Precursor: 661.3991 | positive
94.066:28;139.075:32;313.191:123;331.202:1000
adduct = [2M+H]+
formula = C19H26N2O3
smiles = C12CCCC1(C(=O)N1CCC(O)(Cc3ccncc3)CC1)CCO2
instrument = Bruker timsTOF Pro 2
collision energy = 20/40/60 eV combined
